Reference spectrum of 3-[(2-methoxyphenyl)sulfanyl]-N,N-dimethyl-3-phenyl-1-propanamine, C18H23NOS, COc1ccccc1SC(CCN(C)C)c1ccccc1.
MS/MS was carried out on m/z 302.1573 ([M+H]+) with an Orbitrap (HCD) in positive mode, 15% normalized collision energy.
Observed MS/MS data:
strong (>30%): 58.065 302.158
medium (5-30%): 62.018 162.127
